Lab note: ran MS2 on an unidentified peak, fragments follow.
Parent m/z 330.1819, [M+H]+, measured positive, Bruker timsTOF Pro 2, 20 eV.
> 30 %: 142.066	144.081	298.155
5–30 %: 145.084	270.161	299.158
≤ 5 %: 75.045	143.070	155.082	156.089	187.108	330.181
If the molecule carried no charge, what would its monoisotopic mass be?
329.1739
Proposed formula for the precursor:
C18H24N3O3+
What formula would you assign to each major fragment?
298.155 C17H20N3O2+; 270.161 C16H20N3O+; 155.082 C7H11N2O2+; 144.081 C10H10N+; 142.066 C10H8N+
What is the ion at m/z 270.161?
C16H20N3O+
Neutral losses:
CH4O (methanol) to 298.155
Composition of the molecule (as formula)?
C18H23N3O3
RDBE:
9
Which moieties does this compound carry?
amide; methoxy; tertiary amine; benzene ring; pyridine; piperazine
Annotated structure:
COC(OC)C(=O)N1CCN(Cc2cnc3ccccc3c2)CC1
